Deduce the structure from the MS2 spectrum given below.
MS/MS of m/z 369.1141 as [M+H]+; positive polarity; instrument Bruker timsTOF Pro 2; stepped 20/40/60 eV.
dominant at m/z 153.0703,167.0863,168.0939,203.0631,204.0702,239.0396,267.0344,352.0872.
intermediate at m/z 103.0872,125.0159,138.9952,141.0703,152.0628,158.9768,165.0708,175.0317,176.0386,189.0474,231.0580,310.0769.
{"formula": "C18H22Cl2N2O2", "groups": "amide; benzene ring; aryl chloride", "smiles": "CC(CC(N)=O)NC(=O)C1C(C=C(Cl)c2ccc(Cl)cc2)C1(C)C"}
